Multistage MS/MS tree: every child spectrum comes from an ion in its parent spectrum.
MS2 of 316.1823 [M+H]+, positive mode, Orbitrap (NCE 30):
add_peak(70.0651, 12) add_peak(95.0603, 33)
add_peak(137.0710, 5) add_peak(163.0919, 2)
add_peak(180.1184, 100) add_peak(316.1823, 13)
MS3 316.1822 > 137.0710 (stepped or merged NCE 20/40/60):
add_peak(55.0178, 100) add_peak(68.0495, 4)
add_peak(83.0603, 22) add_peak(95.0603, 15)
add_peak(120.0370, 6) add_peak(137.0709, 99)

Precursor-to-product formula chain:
C18H23FN3O+ -(C11H14FN)-> C7H9N2O+
formula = C18H22FN3O
smiles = Cn1cc(CCC(=O)N2CCCC2Cc2cccc(F)c2)cn1
